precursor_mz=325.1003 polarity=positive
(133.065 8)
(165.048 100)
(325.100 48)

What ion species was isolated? [M+H]+. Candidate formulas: C17H18ClFO3 (+0.5 ppm), C8H14F2N8O2S (+0.5 ppm), C18H16N2O2S (-0.7 ppm), C12H19Cl2FN4O (+3.2 ppm), C11H19ClFN4O2P (+3.7 ppm); 36 CHNOPSFCl formulas within 5 ppm. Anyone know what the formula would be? C18H16N2O2S. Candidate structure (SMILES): Cc1ccc2nc(NC(=O)Cc3ccc4c(c3)CCO4)sc2c1. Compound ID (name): 2-(2,3-Dihydrobenzofuran-5-yl)-N-(6-methylbenzo[d]thiazol-2-yl)acetamide. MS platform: Orbitrap ID-X. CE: NCE 20%.
